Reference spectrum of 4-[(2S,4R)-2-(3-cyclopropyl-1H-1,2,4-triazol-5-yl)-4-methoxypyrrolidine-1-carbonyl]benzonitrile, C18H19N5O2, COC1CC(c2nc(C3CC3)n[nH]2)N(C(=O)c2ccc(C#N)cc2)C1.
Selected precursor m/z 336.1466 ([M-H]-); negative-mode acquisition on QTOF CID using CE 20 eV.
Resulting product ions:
127.0296 (13), 145.0408 (28), 146.0721 (13), 190.0986 (7), 304.1209 (96), 321.1242 (2), 336.1466 (100)
CCS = 184.2
